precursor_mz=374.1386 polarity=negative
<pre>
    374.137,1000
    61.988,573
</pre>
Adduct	[M+Cl]-
Candidate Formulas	C18H21N5O2 (-1.0 ppm), C15H30FNO2S2 (-3.0 ppm), C13H24F3N5S (-3.7 ppm); 17 CHNOPSFCl formulas within 5 ppm
Formula	C18H21N5O2
Instrument	Orbitrap ID-X
Collision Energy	15% (normalized)
